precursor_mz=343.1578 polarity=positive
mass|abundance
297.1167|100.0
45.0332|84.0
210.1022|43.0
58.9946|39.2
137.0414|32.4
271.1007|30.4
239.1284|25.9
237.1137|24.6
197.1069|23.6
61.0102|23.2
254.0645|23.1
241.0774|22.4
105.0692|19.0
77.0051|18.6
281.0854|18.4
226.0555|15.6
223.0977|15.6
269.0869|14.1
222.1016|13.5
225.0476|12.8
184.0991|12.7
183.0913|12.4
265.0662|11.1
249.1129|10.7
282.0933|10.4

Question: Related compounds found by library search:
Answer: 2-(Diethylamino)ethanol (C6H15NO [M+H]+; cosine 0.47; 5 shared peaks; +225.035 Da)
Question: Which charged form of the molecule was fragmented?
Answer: [M+H]+
Question: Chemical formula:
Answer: C18H22N4OS
Question: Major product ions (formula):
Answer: 297.1167 C16H17N4S+; 58.9946 C2H3S+; 45.0332 C2H5O+
Question: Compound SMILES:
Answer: CCOCCSc1nnc(C)c2cnn(-c3ccc(C)c(C)c3)c12
Question: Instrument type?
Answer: Orbitrap ID-X
Question: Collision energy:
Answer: NCE 60%
